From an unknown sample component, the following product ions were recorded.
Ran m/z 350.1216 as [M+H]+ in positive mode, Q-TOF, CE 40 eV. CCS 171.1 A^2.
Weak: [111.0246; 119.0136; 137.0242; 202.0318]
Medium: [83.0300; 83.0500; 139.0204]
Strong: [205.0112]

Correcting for [M+H]+, the parent compound comes out at 350.1216 - 1.0073 = 349.1143 Da.
Accurate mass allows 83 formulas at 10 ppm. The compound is C15H18F3NO5 (+1.8 ppm, 6 rings plus double bonds).
Fragment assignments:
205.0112 C8H4F3O3+, loss of C7H15NO2
83.0500 C5H7O+, loss of C10H12F3NO4
Rough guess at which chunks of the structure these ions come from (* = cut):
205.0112 *C(=O)c1cccc(O)c1OC(F)(F)F
83.0500 *C(=O)C(C)C(*)C
Annotation: CCOC(=O)C(C)C(C)NC(=O)c1cccc(O)c1OC(F)(F)F, C15H18F3NO5
Spatial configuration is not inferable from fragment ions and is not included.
